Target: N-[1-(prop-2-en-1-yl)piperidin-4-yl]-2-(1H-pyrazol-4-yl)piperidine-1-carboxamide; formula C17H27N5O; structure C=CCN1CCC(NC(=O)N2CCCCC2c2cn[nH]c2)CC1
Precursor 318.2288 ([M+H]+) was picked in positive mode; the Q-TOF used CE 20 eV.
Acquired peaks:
318.229|66 (C17H28N5O+)
178.098|16 (C9H12N3O+)
167.119|100 (C9H15N2O+)
152.119|42 (C8H14N3+)
141.139|6 (C8H17N2+)
124.113|4 (C8H14N+)
